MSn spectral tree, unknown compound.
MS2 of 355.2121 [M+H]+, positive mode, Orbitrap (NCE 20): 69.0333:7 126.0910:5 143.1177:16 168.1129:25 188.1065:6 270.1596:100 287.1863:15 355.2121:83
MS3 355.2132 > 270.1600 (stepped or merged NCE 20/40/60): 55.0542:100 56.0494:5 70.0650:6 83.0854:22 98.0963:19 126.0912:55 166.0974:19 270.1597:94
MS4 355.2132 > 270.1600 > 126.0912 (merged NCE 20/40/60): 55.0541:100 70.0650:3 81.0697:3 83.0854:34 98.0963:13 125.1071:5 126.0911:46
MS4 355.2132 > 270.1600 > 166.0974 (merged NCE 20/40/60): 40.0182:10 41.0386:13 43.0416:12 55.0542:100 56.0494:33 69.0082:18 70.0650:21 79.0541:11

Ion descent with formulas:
C20H27N4O2+ -(C4H7NO)-> C16H20N3O+ -(C8H8)-> C8H12N3O+
Proposed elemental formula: C20H26N4O2. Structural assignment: O=C(NC(Cc1ccccc1)c1nnc(N2CCCCCC2)o1)C1CC1.
